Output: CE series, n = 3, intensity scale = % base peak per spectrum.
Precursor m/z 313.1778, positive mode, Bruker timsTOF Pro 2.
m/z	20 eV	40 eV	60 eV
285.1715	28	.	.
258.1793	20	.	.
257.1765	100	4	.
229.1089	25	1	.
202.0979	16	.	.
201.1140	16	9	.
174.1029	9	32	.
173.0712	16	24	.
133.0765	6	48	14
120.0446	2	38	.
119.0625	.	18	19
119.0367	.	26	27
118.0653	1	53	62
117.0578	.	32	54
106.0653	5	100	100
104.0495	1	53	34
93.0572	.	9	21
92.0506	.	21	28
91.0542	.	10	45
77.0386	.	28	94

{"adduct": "[M+H]+", "fragments": "229.1089 C12H13N4O+; 173.0712 C10H9N2O+; 120.0446 C7H6NO+; 118.0653 C8H8N+; 117.0578 C8H7N+; 106.0653 C7H8N+; 104.0495 C7H6N+; 93.0572 C6H7N+", "formula": "C16H20N6O", "smiles": "CC(C)(C)c1nnnn1CC(=O)N(CCC#N)c1ccccc1"}
